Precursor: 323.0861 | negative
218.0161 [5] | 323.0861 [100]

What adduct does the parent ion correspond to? [M-H]-. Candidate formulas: C18H16N2O2S (+0.4 ppm), C26H12 (-1.6 ppm), C15H14F2N2O4 (+3.7 ppm), C11H19ClFN4O2P (+4.8 ppm); 37 CHNOPSFCl formulas within 5 ppm. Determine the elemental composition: C18H16N2O2S. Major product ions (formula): 218.0161 C10H6N2O2S-. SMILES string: c1csc(NC(=O)c2ccc(OCCc3ccccc3)cc2)n1. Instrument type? Orbitrap ID-X. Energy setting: 20% (normalized).
